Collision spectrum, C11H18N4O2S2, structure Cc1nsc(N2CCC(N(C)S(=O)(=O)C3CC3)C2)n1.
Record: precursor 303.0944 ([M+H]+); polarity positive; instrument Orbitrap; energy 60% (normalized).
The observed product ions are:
over 30%: [70.0648	95.0600]
5 to 30%: [68.0491	73.0103	74.0055	94.0522	100.0212	127.0321	128.0274	168.0589]
up to 5%: [42.0336	82.0648	87.0007	97.0631	101.0164	129.0352]
